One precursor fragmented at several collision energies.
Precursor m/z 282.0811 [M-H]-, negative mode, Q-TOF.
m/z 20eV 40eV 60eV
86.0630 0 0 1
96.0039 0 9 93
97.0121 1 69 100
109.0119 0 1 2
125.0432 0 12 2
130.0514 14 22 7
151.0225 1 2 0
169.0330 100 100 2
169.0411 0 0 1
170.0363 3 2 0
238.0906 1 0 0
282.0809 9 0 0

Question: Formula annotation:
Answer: C13H17NO4S
Question: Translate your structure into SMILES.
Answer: O=C(O)C1COCCN1C(=O)CCCc1cccs1
